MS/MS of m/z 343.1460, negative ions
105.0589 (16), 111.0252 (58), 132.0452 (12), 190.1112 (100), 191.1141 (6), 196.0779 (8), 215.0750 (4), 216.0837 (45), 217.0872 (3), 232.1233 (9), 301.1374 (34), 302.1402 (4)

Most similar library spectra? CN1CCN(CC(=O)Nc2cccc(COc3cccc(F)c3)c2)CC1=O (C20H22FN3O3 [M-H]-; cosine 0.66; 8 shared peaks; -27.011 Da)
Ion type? [M-H]-
Which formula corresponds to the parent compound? C19H21FN2O3
Write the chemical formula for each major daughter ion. 216.0837 C13H11FNO-; 190.1112 C11H14N2O-; 111.0252 C6H4FO-
From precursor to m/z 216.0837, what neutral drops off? C6H9NO2
Any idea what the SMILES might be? CC(=O)NC(C)(C)C(=O)Nc1cccc(COc2cccc(F)c2)c1
Compound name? 2-acetamido-N-{3-[(3-fluorophenoxy)methyl]phenyl}-2-methylpropanamide
Instrument: Bruker timsTOF Pro 2
Which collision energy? 40 eV
Collision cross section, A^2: 192.0
